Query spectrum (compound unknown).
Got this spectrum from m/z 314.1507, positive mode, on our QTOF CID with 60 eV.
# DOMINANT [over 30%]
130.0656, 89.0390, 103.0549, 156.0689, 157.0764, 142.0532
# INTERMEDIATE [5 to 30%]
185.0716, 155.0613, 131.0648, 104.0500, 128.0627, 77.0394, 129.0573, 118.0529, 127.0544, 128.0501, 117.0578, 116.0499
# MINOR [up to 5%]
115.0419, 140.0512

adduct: [M+H]+
fragments: 157.0764 C10H9N2+, 156.0689 C10H8N2+, 130.0656 C9H8N+, 103.0549 C8H7+, 89.0390 C7H5+
formula: C17H19N3O3
smiles: Cc1cc(C(=O)N2CCCC2(C)C(=O)O)ccc1-n1cccn1
name: 2-methyl-1-[3-methyl-4-(1H-pyrazol-1-yl)benzoyl]pyrrolidine-2-carboxylic acid
